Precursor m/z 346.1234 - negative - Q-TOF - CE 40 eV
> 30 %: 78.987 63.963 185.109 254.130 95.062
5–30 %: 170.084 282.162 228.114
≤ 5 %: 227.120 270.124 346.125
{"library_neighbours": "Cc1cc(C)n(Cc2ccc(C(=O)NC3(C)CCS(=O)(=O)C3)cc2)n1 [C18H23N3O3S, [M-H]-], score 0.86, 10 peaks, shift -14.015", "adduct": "[M-H]-", "formula": "C17H21N3O3S", "precursor_ion": "C17H20N3O3S-", "fragments": "282.162 C17H20N3O-, 254.130 C15H16N3O-, 228.114 C13H14N3O-, 227.120 C14H15N2O-, 185.109 C12H13N2-, 95.062 C5H7N2-, 78.987 CH3O2S-, 63.963 O2S-", "smiles": "Cc1cc(C)n(Cc2ccc(C(=O)NC3CCS(=O)(=O)C3)cc2)n1"}
